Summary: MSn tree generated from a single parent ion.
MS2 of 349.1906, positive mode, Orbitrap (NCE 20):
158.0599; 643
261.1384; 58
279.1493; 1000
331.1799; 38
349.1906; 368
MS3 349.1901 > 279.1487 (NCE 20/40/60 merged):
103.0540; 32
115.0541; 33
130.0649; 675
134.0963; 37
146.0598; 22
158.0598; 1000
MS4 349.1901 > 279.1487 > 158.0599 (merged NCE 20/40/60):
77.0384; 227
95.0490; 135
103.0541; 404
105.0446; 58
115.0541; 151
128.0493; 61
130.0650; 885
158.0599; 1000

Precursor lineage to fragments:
C22H25N2O2+ -(C4H6O)-> C18H19N2O+ -(C8H11N)-> C10H8NO+
ADDUCT: [M+H]+
FORMULA: C22H24N2O2
SMILES: CCCC(=O)N(Cc1cc2ccccc2[nH]c1=O)c1ccc(C)c(C)c1
NAME: N-(3,4-dimethylphenyl)-N-[(2-hydroxyquinolin-3-yl)methyl]butanamide
